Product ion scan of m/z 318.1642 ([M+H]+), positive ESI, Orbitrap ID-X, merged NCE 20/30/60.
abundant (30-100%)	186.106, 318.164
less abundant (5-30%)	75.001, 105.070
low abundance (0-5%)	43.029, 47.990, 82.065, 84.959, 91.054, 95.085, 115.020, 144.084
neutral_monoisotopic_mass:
317.1562
Formulas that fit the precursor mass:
C14H24FN3O2S (-1.3 ppm), C17H23N3OS (+2.3 ppm), C16H28ClNOS (-3.4 ppm); 15 CHNOPSFCl formulas within 5 ppm
What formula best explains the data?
C17H23N3OS
Which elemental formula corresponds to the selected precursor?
C17H24N3OS+
Connectivity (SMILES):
CCCCCCc1nnc(NC(=O)CCc2ccccc2)s1
